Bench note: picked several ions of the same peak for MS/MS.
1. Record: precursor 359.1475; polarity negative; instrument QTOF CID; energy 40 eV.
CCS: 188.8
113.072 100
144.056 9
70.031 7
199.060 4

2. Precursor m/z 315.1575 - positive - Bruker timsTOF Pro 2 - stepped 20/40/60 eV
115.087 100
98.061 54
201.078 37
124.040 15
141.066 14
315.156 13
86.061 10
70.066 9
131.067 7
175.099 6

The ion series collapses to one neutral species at 314.1493 from 359.1475 as [M+HCOO]-; 314.1502 from 315.1575 as [M+H]+.
formula	C15H18N6O2
fragments	from the [M+HCOO]- precursor, 144.056 C8H6N3-, 113.072 C5H9N2O-, 70.031 C3H4NO-
smiles	NC(=O)C1CCN(C(=O)NCc2ccnc(-n3cccn3)c2)C1
name	N1-{[2-(1H-pyrazol-1-yl)pyridin-4-yl]methyl}pyrrolidine-1,3-dicarboxamide
